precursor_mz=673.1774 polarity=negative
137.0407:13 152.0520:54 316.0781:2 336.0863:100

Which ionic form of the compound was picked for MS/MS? [2M-H]-. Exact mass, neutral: 337.0926. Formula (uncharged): C17H14F3NO3. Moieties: carboxylic acid, amide, benzene ring, aryl fluoride. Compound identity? 3-(2,4-difluorophenyl)-3-[(3-fluoro-5-methylphenyl)formamido]propanoic acid. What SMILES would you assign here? Cc1cc(F)cc(C(=O)NC(CC(=O)O)c2ccc(F)cc2F)c1. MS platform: Bruker timsTOF Pro 2. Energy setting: 20/40/60 eV combined. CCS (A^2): 254.0.
